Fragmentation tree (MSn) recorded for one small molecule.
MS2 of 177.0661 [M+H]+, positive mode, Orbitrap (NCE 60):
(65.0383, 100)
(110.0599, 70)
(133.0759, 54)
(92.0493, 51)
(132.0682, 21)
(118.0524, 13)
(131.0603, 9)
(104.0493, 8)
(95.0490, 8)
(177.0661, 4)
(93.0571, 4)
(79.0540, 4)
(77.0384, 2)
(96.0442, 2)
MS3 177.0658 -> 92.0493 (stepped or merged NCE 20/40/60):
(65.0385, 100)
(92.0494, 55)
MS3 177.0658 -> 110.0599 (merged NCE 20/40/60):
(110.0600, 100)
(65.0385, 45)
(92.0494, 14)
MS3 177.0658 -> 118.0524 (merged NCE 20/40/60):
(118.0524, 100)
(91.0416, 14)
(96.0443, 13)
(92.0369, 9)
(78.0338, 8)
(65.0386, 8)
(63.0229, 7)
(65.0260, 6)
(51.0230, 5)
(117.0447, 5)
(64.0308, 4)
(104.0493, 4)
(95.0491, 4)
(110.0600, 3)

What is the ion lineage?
C9H9N2O2+ -(C2H3O2)-> C7H6N2+
- Candidate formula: C9H8N2O2
- What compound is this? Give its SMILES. Cc1ccc2ncc(C(=O)O)n2c1
- Name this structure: 6-methylimidazo[1,2-a]pyridine-3-carboxylic acid
